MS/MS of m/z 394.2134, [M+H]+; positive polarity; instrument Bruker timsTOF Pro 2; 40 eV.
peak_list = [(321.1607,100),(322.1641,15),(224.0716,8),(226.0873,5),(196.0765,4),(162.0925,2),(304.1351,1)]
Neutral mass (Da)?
393.2052
Molecular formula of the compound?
C23H27N3O3
Parent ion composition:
C23H28N3O3+
Assigned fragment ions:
321.1607 C20H21N2O2+, 226.0873 C14H12NO2+, 224.0716 C14H10NO2+, 196.0765 C13H10NO+
Report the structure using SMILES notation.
CN(C)C(=O)C1(NC(=O)c2cncc(-c3ccc4c(c3)CCO4)c2)CCCCC1
